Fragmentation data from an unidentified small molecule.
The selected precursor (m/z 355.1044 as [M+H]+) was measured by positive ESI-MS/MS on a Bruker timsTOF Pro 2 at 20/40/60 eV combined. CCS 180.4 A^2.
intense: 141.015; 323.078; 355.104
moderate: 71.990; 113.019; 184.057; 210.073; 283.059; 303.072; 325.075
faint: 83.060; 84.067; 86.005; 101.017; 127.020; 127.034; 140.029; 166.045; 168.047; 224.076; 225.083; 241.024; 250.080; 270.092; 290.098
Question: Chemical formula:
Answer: C15H16F2N4O2S
Question: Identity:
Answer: 1-(2,6-difluorobenzoyl)-4-[3-(methoxymethyl)-1,2,4-thiadiazol-5-yl]piperazine
Question: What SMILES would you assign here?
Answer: COCc1nsc(N2CCN(C(=O)c3c(F)cccc3F)CC2)n1
